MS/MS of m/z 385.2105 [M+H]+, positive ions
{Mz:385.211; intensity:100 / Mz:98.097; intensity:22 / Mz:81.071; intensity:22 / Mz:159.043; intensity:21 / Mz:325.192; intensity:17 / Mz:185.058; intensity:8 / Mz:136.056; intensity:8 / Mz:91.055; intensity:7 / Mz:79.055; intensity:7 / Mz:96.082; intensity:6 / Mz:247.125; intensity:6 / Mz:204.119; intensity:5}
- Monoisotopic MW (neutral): 384.2025
- What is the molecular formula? C20H27F3N2O2
- double_bond_equivalents: 7
- Annotated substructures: alcohol; urea; benzene ring; trifluoromethyl
- Structure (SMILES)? C1CCCC1(CNC(=O)NC1CCC(O)CC1)c1cccc(C(F)(F)F)c1
- MS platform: Bruker timsTOF Pro 2
- Energy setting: 20/40/60 eV combined
- CCS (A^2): 190.4
